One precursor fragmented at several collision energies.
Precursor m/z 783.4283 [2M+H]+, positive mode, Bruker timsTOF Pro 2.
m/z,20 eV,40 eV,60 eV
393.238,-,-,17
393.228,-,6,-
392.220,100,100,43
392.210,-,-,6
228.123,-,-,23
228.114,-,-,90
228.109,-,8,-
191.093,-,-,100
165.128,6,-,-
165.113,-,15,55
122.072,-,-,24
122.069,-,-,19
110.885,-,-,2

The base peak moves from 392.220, C21H26N7O+, at the lowest energy to 191.093, C9H11N4O+, at the highest.
formula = C21H25N7O
name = N-[5-ethyl-1-(3-methylphenyl)-1H-pyrazol-4-yl]-4-(pyrazin-2-yl)piperazine-1-carboxamide
smiles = CCc1c(NC(=O)N2CCN(c3cnccn3)CC2)cnn1-c1cccc(C)c1
